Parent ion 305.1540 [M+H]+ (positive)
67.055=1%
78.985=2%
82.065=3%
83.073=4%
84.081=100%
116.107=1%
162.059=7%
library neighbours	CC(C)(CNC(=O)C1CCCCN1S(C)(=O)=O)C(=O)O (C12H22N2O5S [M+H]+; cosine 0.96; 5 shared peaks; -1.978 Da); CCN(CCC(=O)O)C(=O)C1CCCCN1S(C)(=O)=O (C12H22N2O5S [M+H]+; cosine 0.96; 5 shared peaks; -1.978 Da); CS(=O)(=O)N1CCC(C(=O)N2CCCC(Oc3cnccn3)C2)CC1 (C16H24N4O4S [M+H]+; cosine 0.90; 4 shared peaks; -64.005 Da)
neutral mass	304.1457
formula	C13H24N2O4S
fragments	162.059 C6H12NO2S+; 84.081 C5H10N+; 83.073 C5H9N+; 82.065 C5H8N+
smiles	C1COC(CC)CN1C(=O)C1CCCCN1S(C)(=O)=O
instrument	Bruker timsTOF Pro 2
collision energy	60 eV
ccs	166.3
